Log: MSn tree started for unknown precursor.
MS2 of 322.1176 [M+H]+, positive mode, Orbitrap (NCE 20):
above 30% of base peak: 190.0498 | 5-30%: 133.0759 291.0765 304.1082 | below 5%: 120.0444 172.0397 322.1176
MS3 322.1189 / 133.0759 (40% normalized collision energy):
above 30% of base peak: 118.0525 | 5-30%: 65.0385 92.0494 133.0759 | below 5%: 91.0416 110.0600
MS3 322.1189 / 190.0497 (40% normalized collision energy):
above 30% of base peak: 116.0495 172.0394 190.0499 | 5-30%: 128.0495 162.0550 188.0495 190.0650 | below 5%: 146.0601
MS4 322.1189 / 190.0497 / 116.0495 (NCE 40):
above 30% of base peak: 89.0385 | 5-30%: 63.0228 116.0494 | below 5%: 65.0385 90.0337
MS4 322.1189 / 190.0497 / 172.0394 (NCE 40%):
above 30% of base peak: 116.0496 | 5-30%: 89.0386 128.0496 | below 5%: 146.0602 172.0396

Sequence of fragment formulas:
C18H16N3O3+, minus C10H7NO3 gives C8H9N2+
formula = C18H15N3O3
smiles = CNC(=O)c1cccc(NC(=O)c2cc3ccccc3[nH]c2=O)c1
